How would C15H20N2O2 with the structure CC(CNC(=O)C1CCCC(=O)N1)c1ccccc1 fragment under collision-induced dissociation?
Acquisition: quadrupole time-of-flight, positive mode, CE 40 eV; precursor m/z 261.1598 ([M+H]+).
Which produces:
#m/z	intensidade	atribuição
70.066	104	C4H8N+
91.055	999	C7H7+
98.060	547	C5H8NO+
119.086	114	C9H11+
Collision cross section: 162.8
